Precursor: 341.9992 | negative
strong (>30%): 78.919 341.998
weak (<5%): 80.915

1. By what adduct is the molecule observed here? [M-H]-
2. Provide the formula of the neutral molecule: C13H14BrNO5
3. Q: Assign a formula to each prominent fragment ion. 78.919 Br-
4. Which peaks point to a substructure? 78.919 = bromide
5. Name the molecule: 5-bromo-3-(1,4-dioxane-2-amido)-2-methylbenzoic acid
6. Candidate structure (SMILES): Cc1c(NC(=O)C2COCCO2)cc(Br)cc1C(=O)O
7. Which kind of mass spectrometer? Bruker timsTOF Pro 2
8. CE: 20 eV
9. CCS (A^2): 177.1
